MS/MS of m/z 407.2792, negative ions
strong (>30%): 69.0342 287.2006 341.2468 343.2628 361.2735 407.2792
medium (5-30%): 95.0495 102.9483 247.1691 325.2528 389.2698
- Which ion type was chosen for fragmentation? [M-H]-
- Monoisotopic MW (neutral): 408.2876
- Which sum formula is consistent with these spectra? C24H40O5
- PRECURSOR_FORMULA: C24H39O5-
- Which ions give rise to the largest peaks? 361.2735 C23H37O3-; 343.2628 C23H35O2-; 341.2468 C23H33O2-
- Annotated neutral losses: CH2O2 (formic acid (or H2O + CO)) to 361.2735
- What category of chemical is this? Steroids and steroid derivatives / Bile acids, alcohols and derivatives
- Functional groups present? carboxylic acid, alcohol, steroid-type tetracycle
- Translate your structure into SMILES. CC(CCC(=O)O)C1CCC2C3C(O)CC4CC(O)CCC4(C)C3CC(O)C12C
- Occurs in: Homo sapiens, Caenorhabditis elegans
- MS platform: Orbitrap ID-X
- Collision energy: 60% (normalized)
